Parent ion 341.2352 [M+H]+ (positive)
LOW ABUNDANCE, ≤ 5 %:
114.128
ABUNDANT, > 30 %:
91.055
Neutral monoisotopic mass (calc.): 340.2263
Formulas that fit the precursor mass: C19H33ClN2O (-0.6 ppm), C20H28N4O (+4.7 ppm), C10H26F2N10O (+5.9 ppm), C20H36S2 (+6.1 ppm), C12H32N6O3S (+6.7 ppm); 20 CHNOPSFCl formulas within 10 ppm
Formula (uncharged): C20H28N4O
Precursor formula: C20H29N4O+
For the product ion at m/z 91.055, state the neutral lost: C13H22N4O
Are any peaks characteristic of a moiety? 91.055 = benzyl/tropylium
Best-matching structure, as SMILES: CC1CCCN(C(=O)NCCc2nccn2Cc2ccccc2)C1C
Instrument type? Bruker timsTOF Pro 2
CE: 60 eV
